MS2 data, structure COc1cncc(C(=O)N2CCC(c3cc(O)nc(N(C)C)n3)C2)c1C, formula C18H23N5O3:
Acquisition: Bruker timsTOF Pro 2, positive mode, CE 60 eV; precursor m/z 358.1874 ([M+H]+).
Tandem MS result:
mz[65.0391] = 6 / mz[78.0346] = 6 / mz[79.0424] = 15 / mz[92.0502] = 87 / mz[106.0293] = 28 / mz[107.0370] = 100 / mz[110.0607] = 5 / mz[121.0527] = 4 / mz[122.0605] = 48 / mz[150.0551] = 10 / mz[178.0983] = 3 / mz[180.1139] = 7
Collision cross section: 185.1
